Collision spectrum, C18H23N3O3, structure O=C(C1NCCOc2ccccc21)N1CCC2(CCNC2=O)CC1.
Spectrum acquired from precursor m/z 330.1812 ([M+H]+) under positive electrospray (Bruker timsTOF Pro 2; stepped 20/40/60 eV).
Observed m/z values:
91.0546 24 C7H7+
103.0548 25 C8H7+
120.0452 22 C7H6NO+
121.0652 25 C8H9O+
131.0496 43 C9H7O+
148.0762 999 C9H10NO+
153.1026 80 C8H13N2O+
155.1185 543 C8H15N2O+
183.1133 27 C9H15N2O2+
330.1823 291 C18H24N3O3+
Ion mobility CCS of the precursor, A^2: 173.3
